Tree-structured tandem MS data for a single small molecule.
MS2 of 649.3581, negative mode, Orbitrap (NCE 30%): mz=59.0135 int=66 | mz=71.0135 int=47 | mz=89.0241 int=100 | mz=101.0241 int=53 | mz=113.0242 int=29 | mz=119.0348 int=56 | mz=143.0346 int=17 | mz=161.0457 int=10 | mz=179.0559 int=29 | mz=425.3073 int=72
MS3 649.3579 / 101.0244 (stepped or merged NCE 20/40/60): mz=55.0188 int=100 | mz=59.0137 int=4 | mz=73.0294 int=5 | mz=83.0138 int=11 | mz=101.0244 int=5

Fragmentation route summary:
C35H53O11-, minus C31H48O8 gives C4H5O3-
Which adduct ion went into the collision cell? [M-H]-. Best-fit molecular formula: C35H54O11. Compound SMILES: CC1(C)CCC2(C(=O)O)CCC3=C(CCC4C3(C)CCC3C4(C)CC(O)C(OC4OC(CO)C(O)C(O)C4O)C3(C)C(=O)O)C2C1. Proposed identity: Fallaxsaponin A.
